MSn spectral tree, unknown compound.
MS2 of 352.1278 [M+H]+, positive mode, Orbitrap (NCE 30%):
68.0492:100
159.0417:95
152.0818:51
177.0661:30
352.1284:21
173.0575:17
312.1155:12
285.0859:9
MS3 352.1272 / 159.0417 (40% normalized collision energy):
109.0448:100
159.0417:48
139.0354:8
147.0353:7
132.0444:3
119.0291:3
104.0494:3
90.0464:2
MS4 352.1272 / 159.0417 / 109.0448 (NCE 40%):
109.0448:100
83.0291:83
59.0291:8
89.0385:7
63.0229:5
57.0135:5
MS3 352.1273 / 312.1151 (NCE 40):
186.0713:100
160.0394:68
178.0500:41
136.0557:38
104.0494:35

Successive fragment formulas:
C17H17F3N3O2+, minus C9H11N3O2 gives C8H6F3+, minus CF2 gives C7H6F+
C17H17F3N3O2+, minus F2H2 gives C17H15FN3O2+
Formula: C17H16F3N3O2
Smiles: O=C(NCc1cccc(C(F)(F)F)c1)c1ncoc1C1C2CNC1C2
